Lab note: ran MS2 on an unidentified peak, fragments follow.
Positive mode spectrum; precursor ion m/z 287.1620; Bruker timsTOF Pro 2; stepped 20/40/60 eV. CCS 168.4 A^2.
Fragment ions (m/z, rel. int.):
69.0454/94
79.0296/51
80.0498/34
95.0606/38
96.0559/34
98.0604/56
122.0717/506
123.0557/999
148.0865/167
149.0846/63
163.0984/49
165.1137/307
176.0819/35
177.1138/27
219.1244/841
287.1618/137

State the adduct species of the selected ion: [M+H]+. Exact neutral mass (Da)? 286.1542. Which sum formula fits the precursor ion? C14H19N6O+. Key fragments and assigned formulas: 219.1244 C11H15N4O+, 165.1137 C8H13N4+, 148.0865 C8H10N3+, 123.0557 C6H7N2O+, 122.0717 C6H8N3+. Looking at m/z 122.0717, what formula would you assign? C6H8N3+. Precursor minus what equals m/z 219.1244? C3H4N2. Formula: C14H18N6O. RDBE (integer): 9. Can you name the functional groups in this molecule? amide; aniline nitrogen; piperazine; pyrazole; pyrimidine. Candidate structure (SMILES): O=C(CCn1cccn1)N1CCN(c2ncccn2)CC1.
